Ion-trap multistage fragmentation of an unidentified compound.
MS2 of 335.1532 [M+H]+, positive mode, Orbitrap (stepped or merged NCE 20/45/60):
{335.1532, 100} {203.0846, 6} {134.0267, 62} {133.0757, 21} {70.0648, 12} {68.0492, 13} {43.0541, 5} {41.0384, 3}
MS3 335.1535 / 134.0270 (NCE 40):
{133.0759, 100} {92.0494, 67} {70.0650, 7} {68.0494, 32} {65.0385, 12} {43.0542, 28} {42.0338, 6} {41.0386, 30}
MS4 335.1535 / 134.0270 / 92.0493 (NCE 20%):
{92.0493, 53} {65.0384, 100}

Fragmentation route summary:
C16H23N4O2S+, minus C12H15N3 gives C4H8NO2S+
Give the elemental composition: C16H22N4O2S
Can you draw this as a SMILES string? Cc1nc2ccccc2n1C1CCN(S(=O)(=O)N2CCCC2)C1
